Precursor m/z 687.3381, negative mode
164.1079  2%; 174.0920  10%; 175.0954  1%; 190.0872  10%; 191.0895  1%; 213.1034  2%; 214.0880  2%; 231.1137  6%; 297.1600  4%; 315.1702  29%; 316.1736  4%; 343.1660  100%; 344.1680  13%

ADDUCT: [2M-H]-
NEUTRAL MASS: 344.1736
FORMULA: C19H24N2O4
FRAGMENTS: 343.1660 C19H23N2O4-, 315.1702 C18H23N2O3-, 190.0872 C11H12NO2-
SMILES: CC(C)(C)c1cccc(NC(=O)c2coc(C3CCOCC3)n2)c1O
INSTRUMENT: Bruker timsTOF Pro 2
COLLISION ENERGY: 60 eV
CCS: 264.1
